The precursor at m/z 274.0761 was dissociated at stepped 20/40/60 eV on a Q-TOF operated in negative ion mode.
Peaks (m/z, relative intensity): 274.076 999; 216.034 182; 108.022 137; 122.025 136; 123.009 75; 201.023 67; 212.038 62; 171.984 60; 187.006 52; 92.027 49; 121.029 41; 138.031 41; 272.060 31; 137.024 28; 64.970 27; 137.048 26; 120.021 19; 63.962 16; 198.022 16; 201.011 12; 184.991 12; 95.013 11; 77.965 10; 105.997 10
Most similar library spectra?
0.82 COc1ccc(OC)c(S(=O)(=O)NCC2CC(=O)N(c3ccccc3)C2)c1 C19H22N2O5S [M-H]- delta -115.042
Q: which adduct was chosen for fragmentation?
[M-H]-
Mass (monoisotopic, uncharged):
275.0827
From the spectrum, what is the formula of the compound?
C11H17NO5S
How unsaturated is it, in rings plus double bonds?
4
Structure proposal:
COc1ccc(OC)c(S(=O)(=O)NCCCO)c1
